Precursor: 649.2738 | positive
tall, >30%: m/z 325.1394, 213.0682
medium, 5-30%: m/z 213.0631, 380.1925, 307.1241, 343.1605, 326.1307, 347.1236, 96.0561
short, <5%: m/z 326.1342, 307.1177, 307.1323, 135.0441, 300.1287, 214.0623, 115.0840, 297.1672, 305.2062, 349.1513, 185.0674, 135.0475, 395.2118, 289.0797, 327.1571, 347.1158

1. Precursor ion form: [2M+H]+
2. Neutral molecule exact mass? 324.1335
3. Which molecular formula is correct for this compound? C16H16N6O2
4. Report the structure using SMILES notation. C1CC1c1nc(-c2cccc(C(=O)NCc3n[nH]c(C)n3)c2)no1
5. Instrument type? Bruker timsTOF Pro 2
6. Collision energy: stepped 20/40/60 eV
7. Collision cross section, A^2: 253.6
